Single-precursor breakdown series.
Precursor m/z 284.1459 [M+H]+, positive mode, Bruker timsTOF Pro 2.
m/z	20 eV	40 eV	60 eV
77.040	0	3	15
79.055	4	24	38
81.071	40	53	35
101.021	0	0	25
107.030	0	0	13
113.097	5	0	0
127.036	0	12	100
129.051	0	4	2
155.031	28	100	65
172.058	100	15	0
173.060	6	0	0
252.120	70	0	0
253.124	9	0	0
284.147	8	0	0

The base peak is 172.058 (C8H8F2NO+) when the collision energy is low and 127.036 (C7H5F2+) when it is high.
Q: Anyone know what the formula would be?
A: C15H19F2NO2
Q: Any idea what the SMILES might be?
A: COC1CCC(NC(=O)c2cc(F)c(C)cc2F)CC1
